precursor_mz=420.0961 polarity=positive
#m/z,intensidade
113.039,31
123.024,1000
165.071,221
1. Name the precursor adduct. [M+H]+
2. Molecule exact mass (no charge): 419.0896
3. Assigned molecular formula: C21H23BrFNO2
4. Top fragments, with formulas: 165.071 C10H10FO+, 123.024 C7H4FO+
5. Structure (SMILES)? C1CC(O)(c2ccc(Br)cc2)CCN1CCCC(=O)c1ccc(F)cc1
6. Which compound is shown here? bromperidol
7. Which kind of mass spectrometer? Orbitrap ID-X
8. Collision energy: 60% (normalized)
